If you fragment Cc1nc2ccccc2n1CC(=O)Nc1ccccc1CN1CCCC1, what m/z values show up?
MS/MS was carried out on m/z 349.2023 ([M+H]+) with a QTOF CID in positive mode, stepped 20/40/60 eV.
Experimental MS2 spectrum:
278.1299/100(C17H16N3O+) 173.0722/56(C10H9N2O+) 349.2031/45(C21H25N4O+) 145.0772/43(C9H9N2+) 177.1398/31(C11H17N2+) 146.0831/26(C9H10N2+) 118.0661/24(C8H8N+) 106.0662/19(C7H8N+)
